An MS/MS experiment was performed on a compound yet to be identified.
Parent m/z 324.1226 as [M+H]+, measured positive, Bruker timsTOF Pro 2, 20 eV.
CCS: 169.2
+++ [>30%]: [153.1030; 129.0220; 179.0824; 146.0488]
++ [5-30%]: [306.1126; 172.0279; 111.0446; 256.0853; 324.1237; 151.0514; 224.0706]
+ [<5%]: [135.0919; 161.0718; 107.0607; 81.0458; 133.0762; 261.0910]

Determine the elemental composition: C14H18ClN5O2
Any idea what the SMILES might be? Cn1cc(Cl)c(CNC(=O)C2CCCOC2c2cn[nH]c2)n1
